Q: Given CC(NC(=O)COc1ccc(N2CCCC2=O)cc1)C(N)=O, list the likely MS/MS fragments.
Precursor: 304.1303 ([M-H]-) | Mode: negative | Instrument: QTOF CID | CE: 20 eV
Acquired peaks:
Product m/z, Relative, annotation
74.025, 9, C2H4NO2-
128.036, 3, C5H6NO3-
214.074, 5, C12H10N2O2-
229.098, 23, C13H13N2O2-
246.125, 23, C13H16N3O2-
247.109, 100, C13H15N2O3-
286.118, 3, C15H16N3O3-
304.131, 41, C15H18N3O4-
CCS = 182.5
